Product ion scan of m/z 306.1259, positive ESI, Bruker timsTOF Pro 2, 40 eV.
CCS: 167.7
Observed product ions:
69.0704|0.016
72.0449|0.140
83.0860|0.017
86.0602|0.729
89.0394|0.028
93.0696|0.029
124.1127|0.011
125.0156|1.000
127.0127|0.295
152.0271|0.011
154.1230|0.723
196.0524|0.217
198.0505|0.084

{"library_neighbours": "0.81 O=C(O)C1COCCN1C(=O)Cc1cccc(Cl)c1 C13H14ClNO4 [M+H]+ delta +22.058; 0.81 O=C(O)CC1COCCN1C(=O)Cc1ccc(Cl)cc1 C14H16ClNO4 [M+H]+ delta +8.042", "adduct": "[M+H-H2O]+", "candidate_formulas": "C9H22N7O2PS (-0.4 ppm), C17H22ClNO3 (+1.1 ppm), C13H23F2N3S2 (-3.0 ppm), C15H18F5NO (-5.2 ppm), C12H22FN3O4S (-7.2 ppm); 43 CHNOPSFCl formulas within 10 ppm", "formula": "C17H22ClNO3", "rdbe": "7", "groups": "amide, alcohol, benzene ring, morpholine, aryl chloride", "smiles": "N1(C(=O)Cc2cccc(Cl)c2)CCOCC1C1CCCC1O", "name": "2-(3-chlorophenyl)-1-[3-(2-hydroxycyclopentyl)morpholin-4-yl]ethan-1-one"}
